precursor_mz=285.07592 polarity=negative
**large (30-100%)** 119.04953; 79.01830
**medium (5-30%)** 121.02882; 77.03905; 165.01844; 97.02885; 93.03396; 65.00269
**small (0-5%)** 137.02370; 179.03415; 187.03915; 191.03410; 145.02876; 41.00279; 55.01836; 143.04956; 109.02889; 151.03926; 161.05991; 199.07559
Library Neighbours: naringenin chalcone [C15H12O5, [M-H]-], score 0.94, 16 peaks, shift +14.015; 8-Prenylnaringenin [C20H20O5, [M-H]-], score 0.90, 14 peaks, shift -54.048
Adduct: [M-H]-
Formula: C16H14O5
Precursor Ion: C16H13O5-
Fragments: 121.02882 C7H5O2-; 119.04953 C8H7O-; 79.01830 C5H3O-
Np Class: Shikimates and Phenylpropanoids; Flavonoids; Flavanones
Groups: ketone; phenol; benzene ring
Smiles: Cc1c(O)cc2c(c1O)C(=O)CC(c1ccc(O)cc1)O2
Name: Poriol
Instrument: Orbitrap ID-X
Collision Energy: NCE 60
